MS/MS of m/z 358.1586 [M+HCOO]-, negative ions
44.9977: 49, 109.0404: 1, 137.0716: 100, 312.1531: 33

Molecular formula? C15H21F2N3O2. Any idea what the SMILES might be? CCOc1cccc(NC(=O)NC2(C)CCC(F)(F)CC2)n1. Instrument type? Orbitrap ID-X. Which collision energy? NCE 20.
